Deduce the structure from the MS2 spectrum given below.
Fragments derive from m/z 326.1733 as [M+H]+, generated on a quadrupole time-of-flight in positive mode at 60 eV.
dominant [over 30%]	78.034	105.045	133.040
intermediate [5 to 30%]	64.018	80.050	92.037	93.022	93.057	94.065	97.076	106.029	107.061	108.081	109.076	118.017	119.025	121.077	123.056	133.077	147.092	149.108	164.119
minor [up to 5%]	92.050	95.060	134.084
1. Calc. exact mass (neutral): 325.1651
2. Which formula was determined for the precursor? C16H20N7O+
3. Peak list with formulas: 133.040 C7H5N2O+, 109.076 C6H9N2+, 107.061 C6H7N2+, 105.045 C6H5N2+, 94.065 C6H8N+, 92.037 C5H4N2+, 78.034 C5H4N+, 64.018 C4H2N+
4. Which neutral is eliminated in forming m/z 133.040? C9H15N5
5. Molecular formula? C16H19N7O
6. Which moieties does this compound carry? amide; pyridine; pyrrolidine; pyrazole
7. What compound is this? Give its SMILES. Cc1n[nH]c(C)c1C1CCCN1C(=O)c1cnc2c(c1)nnn2C
